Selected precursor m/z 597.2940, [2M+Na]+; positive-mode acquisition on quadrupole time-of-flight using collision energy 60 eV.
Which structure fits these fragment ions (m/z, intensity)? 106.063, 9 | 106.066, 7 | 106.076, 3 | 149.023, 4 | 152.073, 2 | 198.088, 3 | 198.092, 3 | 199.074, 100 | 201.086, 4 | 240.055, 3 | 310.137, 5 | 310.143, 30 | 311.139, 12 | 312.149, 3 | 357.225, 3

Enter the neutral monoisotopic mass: 287.1521
Which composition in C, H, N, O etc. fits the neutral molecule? C17H21NO3
From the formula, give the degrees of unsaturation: 8
Please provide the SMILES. O=C(Cc1cccc(C2CC2)c1)NC1(C(=O)O)CCCC1
